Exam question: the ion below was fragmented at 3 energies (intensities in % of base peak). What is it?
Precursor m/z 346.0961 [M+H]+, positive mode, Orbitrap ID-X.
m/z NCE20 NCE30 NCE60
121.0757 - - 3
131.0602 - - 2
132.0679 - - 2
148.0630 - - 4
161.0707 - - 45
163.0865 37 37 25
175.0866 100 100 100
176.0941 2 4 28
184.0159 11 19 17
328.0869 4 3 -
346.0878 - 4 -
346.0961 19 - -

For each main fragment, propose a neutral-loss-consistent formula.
184.0159 C8H7ClNO2+; 175.0866 C10H11N2O+; 163.0865 C9H11N2O+; 161.0707 C9H9N2O+
Assigned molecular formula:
C17H16ClN3O3
Can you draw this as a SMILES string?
Cn1c(=O)n(C)c2cc(CNc3ccc(Cl)c(C(=O)O)c3)ccc21
Substance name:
2-chloro-5-{[(1,3-dimethyl-2-oxo-2,3-dihydro-1H-benzimidazol-5-yl)methyl]amino}benzoic acid
